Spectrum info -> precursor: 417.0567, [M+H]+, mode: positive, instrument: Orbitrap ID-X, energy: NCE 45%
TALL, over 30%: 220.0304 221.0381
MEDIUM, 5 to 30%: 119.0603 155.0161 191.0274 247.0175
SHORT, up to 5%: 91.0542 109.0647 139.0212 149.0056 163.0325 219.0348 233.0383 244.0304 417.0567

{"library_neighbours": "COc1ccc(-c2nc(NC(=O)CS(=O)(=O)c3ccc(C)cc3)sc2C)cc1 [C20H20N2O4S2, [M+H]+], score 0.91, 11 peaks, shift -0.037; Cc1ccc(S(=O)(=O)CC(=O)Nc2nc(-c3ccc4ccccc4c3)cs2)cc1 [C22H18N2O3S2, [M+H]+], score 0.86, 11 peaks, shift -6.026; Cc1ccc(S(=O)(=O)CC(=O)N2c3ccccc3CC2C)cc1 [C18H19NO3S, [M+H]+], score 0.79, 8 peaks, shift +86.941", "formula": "C19H16N2O5S2", "fragments": "247.0175 C11H7N2O3S+, 221.0381 C10H9N2O2S+, 191.0274 C9H7N2OS+, 163.0325 C8H7N2S+, 155.0161 C7H7O2S+", "rdbe": "13", "smiles": "Cc1ccc(S(=O)(=O)CC(=O)Nc2nc(-c3ccc4c(c3)OCO4)cs2)cc1"}
